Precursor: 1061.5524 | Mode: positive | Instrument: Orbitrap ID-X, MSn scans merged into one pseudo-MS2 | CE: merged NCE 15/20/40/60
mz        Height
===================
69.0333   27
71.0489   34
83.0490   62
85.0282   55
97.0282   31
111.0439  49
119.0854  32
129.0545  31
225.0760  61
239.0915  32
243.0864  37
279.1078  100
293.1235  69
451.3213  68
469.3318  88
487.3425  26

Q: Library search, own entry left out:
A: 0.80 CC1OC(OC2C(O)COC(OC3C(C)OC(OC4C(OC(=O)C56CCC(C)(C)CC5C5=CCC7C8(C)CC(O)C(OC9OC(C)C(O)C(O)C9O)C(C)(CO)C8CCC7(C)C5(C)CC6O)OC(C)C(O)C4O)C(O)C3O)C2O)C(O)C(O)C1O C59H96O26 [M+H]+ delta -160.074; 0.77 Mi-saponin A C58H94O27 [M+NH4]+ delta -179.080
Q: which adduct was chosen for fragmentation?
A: [M+H]+
Q: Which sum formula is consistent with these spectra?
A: C52H84O22
Q: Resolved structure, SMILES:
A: CC1OC(OC2C(O)COC(OC3C(C)OC(OC4C(OC(=O)C56CCC(C)(C)CC5C5=CCC7C8(C)CC(O)C(O)C(C)(CO)C8C(O)CC7(C)C5(C)CC6)OCC(O)C4O)C(O)C3O)C2O)C(O)C(O)C1O
